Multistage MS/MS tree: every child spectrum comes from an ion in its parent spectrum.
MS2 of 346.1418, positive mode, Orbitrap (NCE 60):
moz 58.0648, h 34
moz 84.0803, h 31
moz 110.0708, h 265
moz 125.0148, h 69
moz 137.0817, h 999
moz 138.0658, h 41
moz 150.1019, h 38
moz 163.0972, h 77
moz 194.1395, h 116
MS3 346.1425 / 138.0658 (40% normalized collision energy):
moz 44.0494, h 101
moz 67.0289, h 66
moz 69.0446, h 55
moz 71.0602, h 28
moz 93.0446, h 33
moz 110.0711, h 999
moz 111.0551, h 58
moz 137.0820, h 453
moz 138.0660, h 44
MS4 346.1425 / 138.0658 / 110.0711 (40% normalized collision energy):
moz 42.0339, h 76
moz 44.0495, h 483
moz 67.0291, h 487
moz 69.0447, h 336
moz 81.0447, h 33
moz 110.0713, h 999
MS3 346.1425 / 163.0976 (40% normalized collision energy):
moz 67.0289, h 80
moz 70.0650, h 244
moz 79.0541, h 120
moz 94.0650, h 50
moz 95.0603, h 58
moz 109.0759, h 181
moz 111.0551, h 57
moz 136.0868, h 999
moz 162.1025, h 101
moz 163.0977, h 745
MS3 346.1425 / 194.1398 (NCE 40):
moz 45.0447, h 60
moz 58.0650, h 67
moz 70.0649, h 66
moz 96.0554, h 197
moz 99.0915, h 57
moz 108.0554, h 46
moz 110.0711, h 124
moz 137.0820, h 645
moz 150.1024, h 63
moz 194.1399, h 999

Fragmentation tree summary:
C17H21ClN5O+, minus C11H13ClN2 gives C6H8N3O+, minus CO gives C5H8N3+
C17H21ClN5O+, minus C9H10ClNO gives C8H11N4+
C17H21ClN5O+, minus C8H5ClO gives C9H16N5+
adduct	[M+H]+
formula	C17H20ClN5O
smiles	CN1CCN(c2cc(NC(=O)Cc3ccc(Cl)cc3)ncn2)CC1
